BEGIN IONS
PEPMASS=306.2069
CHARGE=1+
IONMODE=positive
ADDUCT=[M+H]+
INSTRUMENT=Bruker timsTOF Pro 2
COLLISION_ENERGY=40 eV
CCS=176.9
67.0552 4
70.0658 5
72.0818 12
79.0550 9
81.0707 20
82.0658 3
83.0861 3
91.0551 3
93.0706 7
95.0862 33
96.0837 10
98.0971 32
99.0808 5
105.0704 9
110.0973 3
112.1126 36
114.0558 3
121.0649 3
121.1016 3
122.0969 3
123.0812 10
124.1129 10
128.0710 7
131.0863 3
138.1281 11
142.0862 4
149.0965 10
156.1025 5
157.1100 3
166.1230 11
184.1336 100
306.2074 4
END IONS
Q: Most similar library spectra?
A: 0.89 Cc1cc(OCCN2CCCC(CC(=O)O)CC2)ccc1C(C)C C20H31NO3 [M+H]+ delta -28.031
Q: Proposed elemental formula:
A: C18H27NO3
Q: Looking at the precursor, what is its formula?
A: C18H28NO3+
Q: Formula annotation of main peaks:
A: 184.1336 C10H18NO2+; 112.1126 C7H14N+; 98.0971 C6H12N+; 95.0862 C7H11+; 81.0707 C6H9+
Q: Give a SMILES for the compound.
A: Cc1ccc(C)c(OCCN2CCCC(CC(=O)O)CC2)c1
